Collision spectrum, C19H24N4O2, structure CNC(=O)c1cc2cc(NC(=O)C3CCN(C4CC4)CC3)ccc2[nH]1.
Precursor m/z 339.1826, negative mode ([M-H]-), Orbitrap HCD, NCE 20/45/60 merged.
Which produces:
[(339.182, 100) <C19H23N4O2->, (254.130, 57) <C15H16N3O->, (131.061, 29) <C8H7N2->, (130.053, 16) <C8H6N2->, (157.040, 15) <C9H5N2O->, (311.151, 10) <C17H19N4O2->, (282.161, 5) <C17H20N3O->, (143.061, 4) <C9H7N2->, (170.048, 3) <C10H6N2O->, (145.077, 2) <C9H9N2->]
